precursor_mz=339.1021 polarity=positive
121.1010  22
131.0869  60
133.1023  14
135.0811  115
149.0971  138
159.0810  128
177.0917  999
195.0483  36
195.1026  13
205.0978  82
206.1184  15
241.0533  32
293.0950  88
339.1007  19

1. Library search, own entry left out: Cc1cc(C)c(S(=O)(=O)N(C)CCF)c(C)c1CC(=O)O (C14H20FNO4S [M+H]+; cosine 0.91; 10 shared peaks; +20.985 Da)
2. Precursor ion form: [M+H]+
3. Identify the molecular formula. C15H18N2O5S
4. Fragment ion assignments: 293.0950 C14H17N2O3S+; 177.0917 C11H13O2+; 159.0810 C11H11O+; 149.0971 C10H13O+; 135.0811 C9H11O+
5. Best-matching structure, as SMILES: Cc1cc(C)c(S(=O)(=O)Nc2cnoc2C)c(C)c1CC(=O)O
6. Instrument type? Bruker timsTOF Pro 2
7. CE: 20 eV
